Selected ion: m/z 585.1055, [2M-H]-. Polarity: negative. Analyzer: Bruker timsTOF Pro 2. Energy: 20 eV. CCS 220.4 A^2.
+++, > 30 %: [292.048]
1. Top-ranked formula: C13H12ClN3O3
